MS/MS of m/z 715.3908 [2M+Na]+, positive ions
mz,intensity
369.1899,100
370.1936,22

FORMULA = C18H26N4O3
INSTRUMENT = Bruker timsTOF Pro 2
COLLISION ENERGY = 40 eV
CCS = 251.8
